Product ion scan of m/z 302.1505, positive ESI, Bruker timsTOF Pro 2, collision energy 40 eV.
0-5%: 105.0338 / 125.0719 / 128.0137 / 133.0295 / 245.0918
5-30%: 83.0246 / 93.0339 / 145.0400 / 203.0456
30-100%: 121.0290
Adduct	[M+H]+
Formula	C16H19N3O3
Smiles	CC(C)c1noc(COc2ccc(C(=O)NC3CC3)cc2)n1
